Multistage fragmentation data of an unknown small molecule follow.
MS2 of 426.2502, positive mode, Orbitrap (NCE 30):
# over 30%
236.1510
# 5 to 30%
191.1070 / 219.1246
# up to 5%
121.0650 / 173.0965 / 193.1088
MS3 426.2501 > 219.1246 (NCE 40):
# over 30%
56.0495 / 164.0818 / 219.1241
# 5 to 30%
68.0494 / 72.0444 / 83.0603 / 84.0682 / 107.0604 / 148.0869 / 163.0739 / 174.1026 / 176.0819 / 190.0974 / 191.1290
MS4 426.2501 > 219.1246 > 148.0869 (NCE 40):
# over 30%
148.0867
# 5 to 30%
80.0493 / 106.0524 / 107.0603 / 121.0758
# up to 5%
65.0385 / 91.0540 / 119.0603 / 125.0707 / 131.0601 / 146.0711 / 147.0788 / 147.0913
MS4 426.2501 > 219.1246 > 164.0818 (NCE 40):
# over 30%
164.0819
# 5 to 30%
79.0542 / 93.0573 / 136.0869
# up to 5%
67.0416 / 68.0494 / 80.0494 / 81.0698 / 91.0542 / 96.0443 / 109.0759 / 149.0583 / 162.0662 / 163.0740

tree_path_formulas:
C23H32N5O3+ -(C12H17NO2)-> C11H15N4O+ -(C3H5NO)-> C8H10N3+
C23H32N5O3+ -(C12H17NO2)-> C11H15N4O+ -(C3H5N)-> C8H10N3O+
What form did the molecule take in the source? [M+H]+
Predicted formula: C23H31N5O3
Structure, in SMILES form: COc1ccccc1CC(C)CC(=O)N1CCN(c2nnc(C)c(C)c2C(N)=O)CC1
